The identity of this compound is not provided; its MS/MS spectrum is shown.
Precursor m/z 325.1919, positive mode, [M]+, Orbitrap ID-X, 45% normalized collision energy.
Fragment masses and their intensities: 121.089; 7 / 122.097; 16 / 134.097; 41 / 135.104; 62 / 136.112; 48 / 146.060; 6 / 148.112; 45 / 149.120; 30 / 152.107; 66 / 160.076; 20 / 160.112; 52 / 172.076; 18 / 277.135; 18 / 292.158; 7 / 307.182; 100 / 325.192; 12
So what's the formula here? C20H25N2O2+. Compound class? Alkaloids and derivatives / Macroline alkaloids. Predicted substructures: phenol; alcohol; quaternary ammonium; benzene ring; indole; piperidine. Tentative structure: CC=C1C[N+]2(C)C3CC1C(CO)C2Cc1c3[nH]c2ccc(O)cc12. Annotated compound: Spegatrine.
